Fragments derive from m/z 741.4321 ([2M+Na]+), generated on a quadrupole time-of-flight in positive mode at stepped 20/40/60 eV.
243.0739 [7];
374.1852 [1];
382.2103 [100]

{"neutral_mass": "359.2209", "formula": "C20H29N3O3", "groups": "amide; methoxy; urea; benzene ring", "name": "N-{[3-(2-methoxyacetamido)phenyl]methyl}-9-azabicyclo[6.2.0]decane-9-carboxamide", "smiles": "COCC(=O)Nc1cccc(CNC(=O)N2CC3CCCCCCC32)c1"}
